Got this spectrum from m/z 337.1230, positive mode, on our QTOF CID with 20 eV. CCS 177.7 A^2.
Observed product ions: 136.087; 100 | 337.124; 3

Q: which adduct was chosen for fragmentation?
[M+H]+
Molecular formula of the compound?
C16H18ClFN4O
Proposed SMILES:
Fc1ccc(CN(C)C(=O)C2NCCc3c2cnn3C)c(Cl)c1
